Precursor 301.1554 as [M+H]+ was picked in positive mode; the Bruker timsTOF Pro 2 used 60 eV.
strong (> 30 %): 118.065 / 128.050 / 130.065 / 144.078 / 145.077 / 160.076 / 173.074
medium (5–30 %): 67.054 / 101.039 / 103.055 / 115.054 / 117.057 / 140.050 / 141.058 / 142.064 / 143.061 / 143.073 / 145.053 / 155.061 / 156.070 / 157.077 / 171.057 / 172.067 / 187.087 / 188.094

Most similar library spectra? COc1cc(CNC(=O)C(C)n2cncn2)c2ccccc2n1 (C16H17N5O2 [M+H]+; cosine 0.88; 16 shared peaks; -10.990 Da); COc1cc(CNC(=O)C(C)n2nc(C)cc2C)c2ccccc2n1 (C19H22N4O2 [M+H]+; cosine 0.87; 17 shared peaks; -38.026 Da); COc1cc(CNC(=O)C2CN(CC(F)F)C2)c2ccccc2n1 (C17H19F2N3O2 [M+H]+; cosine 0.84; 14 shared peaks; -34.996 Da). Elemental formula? C17H20N2O3. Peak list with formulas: 160.076 C10H10NO+, 145.077 C9H9N2+, 130.065 C9H8N+, 128.050 C9H6N+, 118.065 C8H8N+. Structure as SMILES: COc1cc(CNC(=O)C2CC(C)(O)C2)c2ccccc2n1.
